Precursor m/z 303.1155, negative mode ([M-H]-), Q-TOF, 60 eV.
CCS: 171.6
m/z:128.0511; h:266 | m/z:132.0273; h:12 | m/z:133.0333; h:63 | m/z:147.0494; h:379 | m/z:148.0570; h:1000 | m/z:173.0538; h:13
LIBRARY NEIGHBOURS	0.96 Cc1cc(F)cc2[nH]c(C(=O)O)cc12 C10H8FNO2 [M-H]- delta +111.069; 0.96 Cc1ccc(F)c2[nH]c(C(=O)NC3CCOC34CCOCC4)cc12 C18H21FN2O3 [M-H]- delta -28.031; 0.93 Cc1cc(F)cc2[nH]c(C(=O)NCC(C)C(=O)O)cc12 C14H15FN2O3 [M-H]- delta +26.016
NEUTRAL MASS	304.1223
FORMULA	C16H17FN2O3
FRAGMENTS	148.0570 C9H7FN-; 147.0494 C9H6FN-; 133.0333 C8H4FN-; 128.0511 C9H6N-
SMILES	CC1(C(=O)O)CCN(C(=O)c2cc3c(C)ccc(F)c3[nH]2)C1
